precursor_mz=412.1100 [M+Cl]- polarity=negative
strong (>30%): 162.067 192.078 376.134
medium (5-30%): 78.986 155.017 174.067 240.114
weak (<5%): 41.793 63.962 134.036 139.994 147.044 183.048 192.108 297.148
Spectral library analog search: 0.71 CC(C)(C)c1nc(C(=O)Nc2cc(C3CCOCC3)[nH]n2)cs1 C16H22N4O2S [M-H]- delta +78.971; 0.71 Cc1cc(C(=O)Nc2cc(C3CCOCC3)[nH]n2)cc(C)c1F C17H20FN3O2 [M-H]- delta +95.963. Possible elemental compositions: C18H23N3O4S (-0.9 ppm), C18H20F5NO2 (-2.2 ppm), C18H21ClFN5O (-3.4 ppm), C12H29Cl2N5O2S (-3.5 ppm), C10H23Cl2F2N9 (-4.1 ppm); 51 CHNOPSFCl formulas within 5 ppm. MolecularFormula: C18H23N3O4S. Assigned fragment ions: 376.134 C18H22N3O4S-, 240.114 C14H14N3O-, 192.078 C9H10N3O2-, 174.067 C9H8N3O-, 162.067 C8H8N3O-, 155.017 C7H7O2S-, 147.044 C7H5N3O-, 78.986 CH3O2S-. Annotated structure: CCc1ccc(S(C)(=O)=O)cc1C(=O)Nc1cc(C2CCOCC2)[nH]n1. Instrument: Orbitrap ID-X, MSn scans merged into one pseudo-MS2. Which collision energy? stepped or merged NCE 15/20/40/60.
